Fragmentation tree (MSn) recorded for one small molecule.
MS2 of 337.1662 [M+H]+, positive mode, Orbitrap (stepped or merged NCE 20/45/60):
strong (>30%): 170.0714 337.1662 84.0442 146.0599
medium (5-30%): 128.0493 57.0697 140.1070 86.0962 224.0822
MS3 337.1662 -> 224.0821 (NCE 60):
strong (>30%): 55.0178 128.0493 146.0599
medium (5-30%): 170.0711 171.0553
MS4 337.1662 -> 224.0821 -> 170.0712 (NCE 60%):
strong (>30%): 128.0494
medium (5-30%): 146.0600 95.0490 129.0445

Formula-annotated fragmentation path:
C19H21N4O2+ -(C6H11NO)-> C13H10N3O+ -(C3H2O)-> C10H8N3+
{"formula": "C19H20N4O2", "smiles": "CC(C)CN1CC(c2nc(-c3nccc4ccccc34)no2)CC1=O"}
